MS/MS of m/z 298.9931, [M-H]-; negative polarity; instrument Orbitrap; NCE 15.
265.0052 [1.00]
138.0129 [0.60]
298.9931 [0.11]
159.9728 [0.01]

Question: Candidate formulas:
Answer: C11H10Cl2N4S (+0.2 ppm), C6H13Cl2F2N2O3P (-1.7 ppm), C9H12Cl2FN2O2P (+2.1 ppm), C9H6ClFN6OS (+2.5 ppm); 37 CHNOPSFCl formulas within 5 ppm
Question: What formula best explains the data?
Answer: C11H10Cl2N4S
Question: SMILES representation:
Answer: Cc1cc2n(n1)SC(Nc1cc(Cl)ccc1Cl)N2
